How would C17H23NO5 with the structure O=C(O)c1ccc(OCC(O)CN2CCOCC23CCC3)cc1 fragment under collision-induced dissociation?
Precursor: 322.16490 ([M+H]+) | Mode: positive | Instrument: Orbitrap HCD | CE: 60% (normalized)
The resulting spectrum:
MODERATE (5 to 30%):
44.04928	79.05380	82.06470	95.04868	100.07522	151.03844
INTENSE (over 30%):
56.04917	105.06941
